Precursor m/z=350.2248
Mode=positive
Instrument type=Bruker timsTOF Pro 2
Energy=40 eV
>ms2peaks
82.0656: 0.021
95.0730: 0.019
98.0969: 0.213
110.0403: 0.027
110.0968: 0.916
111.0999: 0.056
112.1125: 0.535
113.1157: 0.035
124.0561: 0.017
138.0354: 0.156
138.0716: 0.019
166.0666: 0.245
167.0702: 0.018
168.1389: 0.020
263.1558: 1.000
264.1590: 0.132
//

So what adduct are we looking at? [M+H]+. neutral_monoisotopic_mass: 349.2166. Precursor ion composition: C19H29FN3O2+. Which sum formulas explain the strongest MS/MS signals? 263.1558 C15H20FN2O+; 112.1125 C7H14N+; 110.0968 C7H12N+. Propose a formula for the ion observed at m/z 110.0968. C7H12N+. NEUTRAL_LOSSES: C4H9NO (morpholine) to 263.1558. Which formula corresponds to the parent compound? C19H28FN3O2. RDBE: 7. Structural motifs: amide; tertiary amine; benzene ring; piperidine; morpholine; aryl fluoride. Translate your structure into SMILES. O=C(CCN1CCC(CN2CCOCC2)CC1)Nc1cccc(F)c1.
